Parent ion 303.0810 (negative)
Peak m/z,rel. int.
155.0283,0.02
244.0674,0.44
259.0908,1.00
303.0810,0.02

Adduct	[M-H]-
Formula	C15H16N2O3S
Fragments	259.0908 C14H15N2OS-, 244.0674 C13H12N2OS-
Name	3-butyl-2-hydroxy-8-methoxy-4H-pyrimido[2,1-b][1,3]benzothiazol-4-one
Smiles	CCCCc1c(O)nc2sc3cc(OC)ccc3n2c1=O
Instrument	Orbitrap ID-X
Collision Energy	NCE 30
